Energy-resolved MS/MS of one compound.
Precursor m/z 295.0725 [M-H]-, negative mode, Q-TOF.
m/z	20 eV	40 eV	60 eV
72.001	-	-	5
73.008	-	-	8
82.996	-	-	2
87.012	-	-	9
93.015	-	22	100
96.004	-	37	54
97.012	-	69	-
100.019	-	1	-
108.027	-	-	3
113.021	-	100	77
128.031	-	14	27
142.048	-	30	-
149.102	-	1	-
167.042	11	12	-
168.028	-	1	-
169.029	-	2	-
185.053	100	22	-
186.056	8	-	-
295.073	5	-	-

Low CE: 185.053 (C8H7F2N2O-) most intense. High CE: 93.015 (C6H2F-) most intense.
{"fragments": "185.053 C8H7F2N2O-, 167.042 C8H5F2N2-, 142.048 C7H6F2N-, 128.031 C6H4F2N-, 113.021 C6H3F2-, 97.012 C5H5S-, 96.004 C5H4S-, 93.015 C6H2F-", "formula": "C14H14F2N2OS", "smiles": "O=C(CNc1cc(F)cc(F)c1)NCCc1cccs1"}
